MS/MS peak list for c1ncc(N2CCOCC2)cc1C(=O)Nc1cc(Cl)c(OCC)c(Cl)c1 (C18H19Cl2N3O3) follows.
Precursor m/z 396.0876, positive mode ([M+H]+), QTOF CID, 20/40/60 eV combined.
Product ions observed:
strong (>30%): 396.089 [C18H20Cl2N3O3+] 164.095
medium (5-30%): 368.057 [C16H16Cl2N3O3+] 191.082 [C10H11N2O2+] 163.087 [C9H11N2O+]
weak (<5%): 367.049 [C16H15Cl2N3O3+] 324.031 [C14H12Cl2N3O2+] 310.016 [C13H10Cl2N3O2+] 133.077 [C8H9N2+] 119.062 107.063 86.061 [C4H8NO+]
CCS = 191.7
